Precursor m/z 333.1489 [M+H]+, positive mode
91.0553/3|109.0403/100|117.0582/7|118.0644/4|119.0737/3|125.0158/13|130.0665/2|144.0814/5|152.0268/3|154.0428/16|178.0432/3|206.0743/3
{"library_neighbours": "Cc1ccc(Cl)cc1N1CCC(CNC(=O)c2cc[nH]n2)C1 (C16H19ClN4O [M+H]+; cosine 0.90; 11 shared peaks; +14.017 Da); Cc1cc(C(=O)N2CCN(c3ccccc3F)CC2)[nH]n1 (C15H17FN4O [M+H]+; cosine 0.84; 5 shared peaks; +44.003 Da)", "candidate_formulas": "C17H21ClN4O (+3.7 ppm), C15H17FN6O2 (+5.8 ppm), C14H25ClN4OS (-6.4 ppm), C10H18ClFN10 (+8.4 ppm); 58 CHNOPSFCl formulas within 10 ppm", "formula": "C17H21ClN4O", "smiles": "Cc1ccc(Cl)cc1N1CCC(CNC(=O)c2ccnn2C)C1", "name": "N-{[1-(5-chloro-2-methylphenyl)pyrrolidin-3-yl]methyl}-1-methyl-1H-pyrazole-5-carboxamide", "instrument": "Bruker timsTOF Pro 2", "collision_energy": "60 eV"}
